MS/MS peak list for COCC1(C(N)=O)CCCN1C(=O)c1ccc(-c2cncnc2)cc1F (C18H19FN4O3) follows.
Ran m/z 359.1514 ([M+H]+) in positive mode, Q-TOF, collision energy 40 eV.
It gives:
- 96.0455|2
- 113.0714|13 C5H9N2O+
- 114.0922|13 C6H12NO+
- 173.0516|6 C10H6FN2+
- 174.0596|100 C10H7FN2+
- 201.0465|47 C11H6FN2O+
- 218.0726|4 C11H9FN3O+
- 244.0895|3 C13H11FN3O+
- 314.1286|2 C17H17FN3O2+
- 359.1521|53 C18H20FN4O3+
